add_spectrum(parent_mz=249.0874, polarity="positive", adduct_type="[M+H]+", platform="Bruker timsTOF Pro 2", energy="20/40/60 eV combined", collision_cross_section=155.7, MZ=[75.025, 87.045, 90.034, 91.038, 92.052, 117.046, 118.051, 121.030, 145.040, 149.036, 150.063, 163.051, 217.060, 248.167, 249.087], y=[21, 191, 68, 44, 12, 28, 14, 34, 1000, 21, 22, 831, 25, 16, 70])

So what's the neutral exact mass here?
248.0797
Ion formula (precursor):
C12H13N2O4+
For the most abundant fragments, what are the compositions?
163.051 C8H7N2O2+; 145.040 C8H5N2O+; 121.030 C7H5O2+
Deduce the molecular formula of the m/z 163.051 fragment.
C8H7N2O2+
Neutral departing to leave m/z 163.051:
C4H6O2
State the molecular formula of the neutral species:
C12H12N2O4
Double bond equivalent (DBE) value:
8
Q: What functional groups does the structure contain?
carboxylic acid; methoxy; benzene ring
Predicted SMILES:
COCCc1nc(-c2ccc(C(=O)O)cc2)no1
